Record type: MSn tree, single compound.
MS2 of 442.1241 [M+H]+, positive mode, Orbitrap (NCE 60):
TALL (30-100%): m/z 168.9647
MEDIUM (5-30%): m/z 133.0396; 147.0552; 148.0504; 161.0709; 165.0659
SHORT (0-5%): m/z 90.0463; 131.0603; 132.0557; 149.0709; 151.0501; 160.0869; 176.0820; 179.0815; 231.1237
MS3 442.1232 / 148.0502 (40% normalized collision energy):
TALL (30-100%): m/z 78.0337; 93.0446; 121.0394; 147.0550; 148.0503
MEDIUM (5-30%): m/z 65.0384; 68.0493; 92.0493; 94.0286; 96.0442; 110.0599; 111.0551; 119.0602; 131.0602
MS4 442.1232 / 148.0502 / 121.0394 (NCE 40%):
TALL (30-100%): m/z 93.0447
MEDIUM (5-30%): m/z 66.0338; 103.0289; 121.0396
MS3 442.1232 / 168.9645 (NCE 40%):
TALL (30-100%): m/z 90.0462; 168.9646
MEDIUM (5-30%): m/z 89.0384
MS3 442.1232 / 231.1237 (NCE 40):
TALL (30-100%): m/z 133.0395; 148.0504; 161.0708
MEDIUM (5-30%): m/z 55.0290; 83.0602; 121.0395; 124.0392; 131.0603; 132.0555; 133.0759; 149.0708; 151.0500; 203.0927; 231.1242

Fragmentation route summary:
C21H25BrN5O+, minus C14H19BrN2 gives C7H6N3O+, minus CHN gives C6H5N2O+
C21H25BrN5O+, minus C14H19N5O gives C7H6Br+
C21H25BrN5O+, minus C9H10BrN gives C12H15N4O+
Anyone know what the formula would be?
C21H24BrN5O
Any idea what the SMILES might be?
CCc1noc(-c2cccnc2N2CCCN(Cc3ccc(Br)cc3)CC2)n1
Identity:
1-[(4-BROMOPHENYL)METHYL]-4-[3-(3-ETHYL-1,2,4-OXADIAZOL-5-YL)PYRIDIN-2-YL]-1,4-DIAZEPANE
